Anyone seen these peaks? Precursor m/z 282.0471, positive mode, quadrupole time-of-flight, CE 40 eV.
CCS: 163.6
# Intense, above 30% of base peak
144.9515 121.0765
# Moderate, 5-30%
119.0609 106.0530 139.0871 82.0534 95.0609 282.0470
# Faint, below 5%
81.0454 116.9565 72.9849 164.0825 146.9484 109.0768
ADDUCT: [M+H]+
NEUTRAL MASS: 281.0390
PRECURSOR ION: C12H13ClN3OS+
FRAGMENTS: 144.9515 C5H2ClOS+; 121.0765 C7H9N2+; 119.0609 C7H7N2+
FORMULA: C12H12ClN3OS
RDBE: 8
GROUPS: amide, thiophene, imidazole, aryl chloride
SMILES: O=C(NC1CCc2nccn2C1)c1ccc(Cl)s1
